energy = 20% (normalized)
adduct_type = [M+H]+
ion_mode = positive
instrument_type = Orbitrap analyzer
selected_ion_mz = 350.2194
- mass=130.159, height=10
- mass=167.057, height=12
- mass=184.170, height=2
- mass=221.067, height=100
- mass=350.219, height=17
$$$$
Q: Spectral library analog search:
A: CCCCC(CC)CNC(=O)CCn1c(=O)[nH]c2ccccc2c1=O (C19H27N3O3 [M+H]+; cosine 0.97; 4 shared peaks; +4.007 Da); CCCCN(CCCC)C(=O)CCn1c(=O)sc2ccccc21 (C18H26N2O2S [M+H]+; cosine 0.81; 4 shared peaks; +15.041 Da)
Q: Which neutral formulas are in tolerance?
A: C14H28FN5O4 (-1.2 ppm), C17H27N5O3 (+2.1 ppm), C15H32N3O4P (-2.6 ppm), C16H32ClN3O3 (-3.1 ppm), C12H28ClN9O (+4.6 ppm); 7 CHNOPSFCl formulas within 5 ppm
Q: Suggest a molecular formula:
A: C17H27N5O3
Q: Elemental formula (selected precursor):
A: C17H28N5O3+
Q: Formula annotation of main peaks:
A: 221.067 C9H9N4O3+; 167.057 C6H7N4O2+; 130.159 C8H20N+
Q: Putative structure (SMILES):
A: CC(C)CN(CC(C)C)C(=O)CCn1c(=O)c2[nH]cnc2n(C)c1=O
